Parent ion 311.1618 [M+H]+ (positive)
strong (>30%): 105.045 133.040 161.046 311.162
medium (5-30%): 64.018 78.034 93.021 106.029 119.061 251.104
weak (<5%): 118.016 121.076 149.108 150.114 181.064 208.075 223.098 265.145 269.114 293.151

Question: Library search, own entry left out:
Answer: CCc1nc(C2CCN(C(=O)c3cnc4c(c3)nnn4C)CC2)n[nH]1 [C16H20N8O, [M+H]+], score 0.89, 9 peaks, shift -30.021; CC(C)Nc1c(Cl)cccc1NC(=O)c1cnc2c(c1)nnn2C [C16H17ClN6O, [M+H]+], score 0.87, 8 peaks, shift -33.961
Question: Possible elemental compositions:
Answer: C16H18N6O (+1.0 ppm), C14H28FO2PS (+4.4 ppm), C15H23ClN4O (-4.9 ppm), C12H26N2O5S (-5.5 ppm), C10H20F2N6O3 (-6.4 ppm); 31 CHNOPSFCl formulas within 10 ppm
Question: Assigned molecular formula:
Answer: C16H18N6O
Question: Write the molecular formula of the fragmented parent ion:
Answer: C16H19N6O+
Question: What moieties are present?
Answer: amide, aniline nitrogen, benzene ring, pyridine
Question: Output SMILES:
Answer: CCCNc1ccccc1NC(=O)c1cnc2c(c1)nnn2C
Question: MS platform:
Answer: Bruker timsTOF Pro 2
Question: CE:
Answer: 20/40/60 eV combined
Question: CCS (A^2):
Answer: 177.9
